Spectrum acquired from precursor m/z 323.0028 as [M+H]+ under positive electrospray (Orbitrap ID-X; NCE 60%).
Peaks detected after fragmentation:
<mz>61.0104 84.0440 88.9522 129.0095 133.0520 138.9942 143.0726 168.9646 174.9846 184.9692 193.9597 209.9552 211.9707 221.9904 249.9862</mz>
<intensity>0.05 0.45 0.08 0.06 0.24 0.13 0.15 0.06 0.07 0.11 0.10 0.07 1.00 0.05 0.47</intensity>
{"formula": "C13H11BrN2O3", "fragments": "249.9862 C11H9BrNO+; 211.9707 C8H7BrNO+; 84.0440 C4H6NO+", "groups": "lactam; imide; benzene ring; aryl bromide", "name": "3-(4-Bromo-1-oxoisoindolin-2-yl)piperidine-2,6-dione", "smiles": "O=C1CCC(N2Cc3c(Br)cccc3C2=O)C(=O)N1"}
